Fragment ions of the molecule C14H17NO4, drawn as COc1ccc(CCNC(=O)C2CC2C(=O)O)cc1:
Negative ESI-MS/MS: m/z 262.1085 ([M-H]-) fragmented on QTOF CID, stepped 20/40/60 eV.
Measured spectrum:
MZ:218.1190; I:1000,
MZ:106.0430; I:615,
MZ:262.1089; I:572,
MZ:84.0465; I:221,
MZ:121.0661; I:125,
MZ:244.0971; I:99,
MZ:110.0252; I:95
